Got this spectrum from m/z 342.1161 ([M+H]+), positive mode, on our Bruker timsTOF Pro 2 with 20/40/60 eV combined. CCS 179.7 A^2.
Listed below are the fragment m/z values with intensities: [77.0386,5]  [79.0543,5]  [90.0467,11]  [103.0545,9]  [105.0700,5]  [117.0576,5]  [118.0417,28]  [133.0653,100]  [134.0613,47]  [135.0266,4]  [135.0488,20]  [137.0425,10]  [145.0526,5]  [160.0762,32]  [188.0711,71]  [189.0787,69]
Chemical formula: C19H19NO3S. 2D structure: COc1ccc(-c2nc(CS(=O)CCc3ccccc3)co2)cc1. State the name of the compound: 2-(4-methoxyphenyl)-4-[(2-phenylethanesulfinyl)methyl]-1,3-oxazole.
